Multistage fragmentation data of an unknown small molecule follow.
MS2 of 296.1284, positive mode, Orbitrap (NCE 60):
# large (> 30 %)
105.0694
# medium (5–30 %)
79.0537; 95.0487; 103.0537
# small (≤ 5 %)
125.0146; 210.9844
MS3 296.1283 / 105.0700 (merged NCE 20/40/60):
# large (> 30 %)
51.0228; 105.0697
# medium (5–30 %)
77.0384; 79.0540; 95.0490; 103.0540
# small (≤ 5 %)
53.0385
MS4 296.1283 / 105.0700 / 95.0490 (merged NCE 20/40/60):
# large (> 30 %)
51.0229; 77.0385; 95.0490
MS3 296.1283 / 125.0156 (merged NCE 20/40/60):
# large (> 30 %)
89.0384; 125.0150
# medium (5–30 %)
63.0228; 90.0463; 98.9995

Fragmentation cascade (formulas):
C18H18NO3+, minus C10H9NO3 gives C8H9+
adduct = [M+H-H2O]+
formula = C18H19NO4
smiles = O=C(O)CCC(=O)Nc1cccc(OCCc2ccccc2)c1
name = 4-oxo-4-[3-(2-phenylethoxy)anilino]butanoic acid
